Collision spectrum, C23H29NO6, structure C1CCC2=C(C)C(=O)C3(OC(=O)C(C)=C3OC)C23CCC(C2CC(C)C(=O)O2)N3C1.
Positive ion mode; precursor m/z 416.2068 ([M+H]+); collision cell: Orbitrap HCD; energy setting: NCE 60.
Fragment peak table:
# 5–30 %
200.107 [C13H14NO+],99.044 [C5H7O2+],342.170 [C20H24NO4+],164.107 [C10H14NO+]
# > 30 %
174.128 [C12H16N+],190.123 [C12H16NO+],162.128 [C11H16N+],289.168 [C17H23NO3+],288.160 [C17H22NO3+],136.112 [C9H14N+],272.165 [C17H22NO2+],134.097 [C9H12N+]
